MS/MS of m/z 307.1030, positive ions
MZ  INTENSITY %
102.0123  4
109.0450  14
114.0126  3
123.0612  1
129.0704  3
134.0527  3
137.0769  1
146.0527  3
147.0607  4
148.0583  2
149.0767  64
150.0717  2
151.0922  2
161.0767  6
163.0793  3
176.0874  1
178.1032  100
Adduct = [M+H]+
Neutral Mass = 306.0951
Candidate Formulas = C14H15FN4OS (+2.2 ppm), C7H20Cl2N6O3 (-5.5 ppm), C8H18Cl2F2N6 (+6.3 ppm), C9H18N6O2S2 (+8.0 ppm); 51 CHNOPSFCl formulas within 10 ppm
Formula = C14H15FN4OS
Diagnostic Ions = 109.0450 = fluorobenzyl
Groups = amide, tertiary amine, benzene ring, aryl fluoride
Name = 2-(6-fluoro-1-methyl-1,2,3,4-tetrahydroisoquinolin-2-yl)-N-(1,3,4-thiadiazol-2-yl)acetamide
Smiles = C1(C)c2ccc(F)cc2CCN1CC(=O)Nc1nncs1
Instrument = Bruker timsTOF Pro 2
Collision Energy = 40 eV
Ccs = 168.9
